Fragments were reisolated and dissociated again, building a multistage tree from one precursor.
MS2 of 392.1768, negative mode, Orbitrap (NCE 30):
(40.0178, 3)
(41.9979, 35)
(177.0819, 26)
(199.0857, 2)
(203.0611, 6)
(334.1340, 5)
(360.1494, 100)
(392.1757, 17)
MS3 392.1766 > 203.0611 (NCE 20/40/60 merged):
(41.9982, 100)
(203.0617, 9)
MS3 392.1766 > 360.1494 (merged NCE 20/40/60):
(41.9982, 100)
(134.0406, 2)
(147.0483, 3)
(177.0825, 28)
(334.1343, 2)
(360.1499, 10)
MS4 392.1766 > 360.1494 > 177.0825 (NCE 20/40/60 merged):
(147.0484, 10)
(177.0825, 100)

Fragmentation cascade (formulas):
C23H23FN3O2- -(CH4O)-> C22H19FN3O- -(C12H9NO)-> C10H10FN2-
{"adduct": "[M-H]-", "formula": "C23H24FN3O2", "smiles": "COCCn1cc(CC(=O)NCCc2c[nH]c3ccc(F)cc23)c2ccccc21"}
